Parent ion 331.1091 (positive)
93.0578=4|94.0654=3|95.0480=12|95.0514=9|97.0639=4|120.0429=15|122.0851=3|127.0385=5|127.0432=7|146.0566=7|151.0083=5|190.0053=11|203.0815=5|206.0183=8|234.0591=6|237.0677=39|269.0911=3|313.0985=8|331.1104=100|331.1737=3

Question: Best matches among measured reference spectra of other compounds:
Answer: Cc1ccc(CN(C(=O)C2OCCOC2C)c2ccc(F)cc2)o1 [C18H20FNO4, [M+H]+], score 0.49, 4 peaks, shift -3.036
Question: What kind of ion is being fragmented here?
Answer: [M+Na]+
Question: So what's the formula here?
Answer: C15H20N2O3S
Question: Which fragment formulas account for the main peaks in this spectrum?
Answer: 237.0677 C9H14N2NaO2S+; 120.0429 C5H7NNaO+; 95.0480 C6H7O+
Question: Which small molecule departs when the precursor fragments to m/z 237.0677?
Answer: C6H6O
Question: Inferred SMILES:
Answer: Cc1ccc(CN(C)C(=O)C2CSC3(C)CCC(=O)N23)o1
Question: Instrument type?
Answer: Bruker timsTOF Pro 2
Question: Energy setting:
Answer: 40 eV
Question: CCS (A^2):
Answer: 240.9
